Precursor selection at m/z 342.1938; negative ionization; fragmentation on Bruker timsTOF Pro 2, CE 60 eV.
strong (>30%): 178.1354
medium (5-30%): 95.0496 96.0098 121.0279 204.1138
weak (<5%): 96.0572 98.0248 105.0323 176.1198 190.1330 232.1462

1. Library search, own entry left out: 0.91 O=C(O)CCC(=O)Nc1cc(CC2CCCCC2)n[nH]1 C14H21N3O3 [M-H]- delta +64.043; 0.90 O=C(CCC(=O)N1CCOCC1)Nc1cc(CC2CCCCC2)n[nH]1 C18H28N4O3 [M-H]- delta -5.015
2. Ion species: [M-H]-
3. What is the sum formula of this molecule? C18H25N5O2
4. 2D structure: O=C(CCc1nc(C2CC2)no1)Nc1cc(CC2CCCCC2)n[nH]1
5. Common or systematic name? N-[3-(cyclohexylmethyl)-1H-pyrazol-5-yl]-3-(3-cyclopropyl-1,2,4-oxadiazol-5-yl)propanamide
